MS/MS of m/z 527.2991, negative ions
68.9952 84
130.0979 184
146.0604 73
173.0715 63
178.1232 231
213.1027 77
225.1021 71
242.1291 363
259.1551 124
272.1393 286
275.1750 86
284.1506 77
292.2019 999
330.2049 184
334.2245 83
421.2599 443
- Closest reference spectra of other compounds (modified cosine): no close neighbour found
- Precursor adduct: [M+HCOO]-
- Formula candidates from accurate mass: C26H38N6O3 (+0.7 ppm), C19H44ClN8O2P (-0.9 ppm), C24H43N4O4P (-2.7 ppm), C19H43FN8OS2 (+4.9 ppm); 50 CHNOPSFCl formulas within 5 ppm
- What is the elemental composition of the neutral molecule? C26H38N6O3
- Fragmentation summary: 421.2599 C25H33N4O2-; 292.2019 C16H26N3O2-; 272.1393 C15H18N3O2-; 242.1291 C14H16N3O-; 178.1232 C11H16NO-
- Which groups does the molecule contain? amide, guanidine, benzene ring
- Can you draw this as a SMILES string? NC(=O)C(Cc1ccccc1)NC(=O)C(CCCN=C(N)N)NC(=O)C12CC3CC(CC(C3)C1)C2
- Instrument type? Orbitrap ID-X
- Energy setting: NCE 60%
